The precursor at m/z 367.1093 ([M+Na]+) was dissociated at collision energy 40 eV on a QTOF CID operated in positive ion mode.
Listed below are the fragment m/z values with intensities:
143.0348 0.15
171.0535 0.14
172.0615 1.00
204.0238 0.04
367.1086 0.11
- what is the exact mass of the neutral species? 344.1195
- Formula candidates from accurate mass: C18H20N2O3S (+1.8 ppm), C11H20F3N4O3P (-7.1 ppm), C11H21FN2O9 (-8.8 ppm), C23H20OS (-9.9 ppm); 80 CHNOPSFCl formulas within 10 ppm
- Candidate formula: C18H20N2O3S
- Elucidated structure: c1cccc(C(N)=O)c1N(C)S(=O)(=O)c1ccc2c(c1)CCCC2
